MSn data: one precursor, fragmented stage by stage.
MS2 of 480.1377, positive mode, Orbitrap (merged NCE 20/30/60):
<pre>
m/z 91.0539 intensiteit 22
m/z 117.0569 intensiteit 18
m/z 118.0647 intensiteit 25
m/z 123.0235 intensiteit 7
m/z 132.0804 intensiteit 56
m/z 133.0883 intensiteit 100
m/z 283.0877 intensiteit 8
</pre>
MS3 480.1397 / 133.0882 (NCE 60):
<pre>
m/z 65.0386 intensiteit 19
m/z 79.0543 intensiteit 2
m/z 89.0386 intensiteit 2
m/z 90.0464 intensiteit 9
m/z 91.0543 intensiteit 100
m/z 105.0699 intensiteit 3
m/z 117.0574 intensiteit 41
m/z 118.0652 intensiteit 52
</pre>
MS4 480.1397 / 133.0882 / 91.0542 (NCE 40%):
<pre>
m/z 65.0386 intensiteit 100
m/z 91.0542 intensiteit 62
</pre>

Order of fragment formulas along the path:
C25H23FN3O4S+, minus C16H12FN2O4S gives C9H11N+, minus C2H4N gives C7H7+
- Ionization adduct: [M+H]+
- Deduce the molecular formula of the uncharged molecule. C25H22FN3O4S
- Which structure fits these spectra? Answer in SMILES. CC1Cc2ccccc2N1S(=O)(=O)c1ccc(F)c(C(=O)Nc2ccc3c(c2)CCC(=O)N3)c1
